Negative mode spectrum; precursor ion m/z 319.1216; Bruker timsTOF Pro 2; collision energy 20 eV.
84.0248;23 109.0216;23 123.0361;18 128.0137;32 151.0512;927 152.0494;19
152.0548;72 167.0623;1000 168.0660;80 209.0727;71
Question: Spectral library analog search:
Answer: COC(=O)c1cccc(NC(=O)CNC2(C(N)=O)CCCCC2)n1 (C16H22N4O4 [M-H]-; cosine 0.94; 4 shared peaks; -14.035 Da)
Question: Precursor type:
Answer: [M-H]-
Question: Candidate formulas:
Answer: C7H19ClF2N8O2 (+0.4 ppm), C15H17FN4O3 (+1.3 ppm), C13H22FN2O4P (-3.9 ppm), C13H14F2N8 (-6.5 ppm); 50 CHNOPSFCl formulas within 10 ppm
Question: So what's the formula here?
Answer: C15H17FN4O3
Question: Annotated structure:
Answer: CC1CN(C(=O)c2cc(F)c[nH]2)CC(c2nc(C3CC3)no2)O1
Question: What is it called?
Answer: (2R,6R)-2-(3-cyclopropyl-1,2,4-oxadiazol-5-yl)-4-(4-fluoro-1H-pyrrole-2-carbonyl)-6-methylmorpholine
